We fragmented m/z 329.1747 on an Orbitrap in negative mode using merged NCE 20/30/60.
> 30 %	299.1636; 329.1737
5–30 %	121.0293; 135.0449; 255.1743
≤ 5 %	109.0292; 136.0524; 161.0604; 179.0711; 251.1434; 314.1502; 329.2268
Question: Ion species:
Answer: [M-H]-
Question: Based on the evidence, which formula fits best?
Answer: C20H26O4
Question: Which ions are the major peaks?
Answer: 299.1636 C19H23O3-; 255.1743 C18H23O-; 135.0449 C8H7O2-; 121.0293 C7H5O2-; 109.0292 C6H5O2-
Question: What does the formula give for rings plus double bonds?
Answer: 8
Question: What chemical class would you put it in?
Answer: Diarylheptanoids / Linear diarylheptanoids
Question: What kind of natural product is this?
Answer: Shikimates and Phenylpropanoids; Diarylheptanoids; Linear diarylheptanoids
Question: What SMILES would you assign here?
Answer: COc1cc(CCC(O)CC(O)CCc2ccccc2)ccc1O
Question: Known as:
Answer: 1-(4-hydroxy-3-methoxyphenyl)-7-phenylheptane-3,5-diol
